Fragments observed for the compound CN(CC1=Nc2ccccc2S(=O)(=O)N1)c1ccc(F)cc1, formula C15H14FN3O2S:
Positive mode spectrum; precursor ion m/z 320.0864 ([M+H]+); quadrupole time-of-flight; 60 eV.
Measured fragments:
75.0233	34	C6H3+
83.0295	40
91.0548	99
95.0299	181	C6H4F+
96.0374	94	C6H5F+
97.0447	56	C6H6F+
101.0393	47
109.0456	115	C7H6F+
110.0410	108	C6H5FN+
111.0613	21
117.0583	50
118.0654	65	C8H8N+
121.0452	40	C8H6F+
122.0409	318	C7H5FN+
123.0488	414
125.0631	30
136.0565	112	C8H7FN+
138.0723	999	C8H9FN+
Ion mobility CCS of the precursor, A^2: 173.9
